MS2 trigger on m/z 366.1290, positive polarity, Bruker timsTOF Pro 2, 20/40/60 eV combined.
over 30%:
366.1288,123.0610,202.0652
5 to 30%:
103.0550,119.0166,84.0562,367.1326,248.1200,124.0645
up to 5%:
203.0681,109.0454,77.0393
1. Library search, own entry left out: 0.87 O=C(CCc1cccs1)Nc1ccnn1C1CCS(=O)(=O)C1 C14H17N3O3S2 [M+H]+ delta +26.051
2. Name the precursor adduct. [M+H]+
3. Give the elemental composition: C17H20FN3O3S
4. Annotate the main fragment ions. 248.1200 C13H15FN3O+; 123.0610 C8H8F+; 119.0166 C4H7O2S+; 109.0454 C7H6F+; 84.0562 C3H6N3+
5. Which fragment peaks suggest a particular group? 109.0454 = fluorobenzyl
6. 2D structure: CC(CC(=O)Nc1ccnn1C1CCS(=O)(=O)C1)c1ccc(F)cc1
